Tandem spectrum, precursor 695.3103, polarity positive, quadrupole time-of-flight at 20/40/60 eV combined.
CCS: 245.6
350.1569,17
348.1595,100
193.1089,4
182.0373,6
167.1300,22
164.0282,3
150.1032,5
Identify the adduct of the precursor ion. [2M+H]+
exact_mass_neutral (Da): 347.1513
Predicted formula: C17H22ClN5O
What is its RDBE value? 9
2D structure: C(=O)(NCCc1nnc2n1CCCC2)c1cc(Cl)ccc1NCC
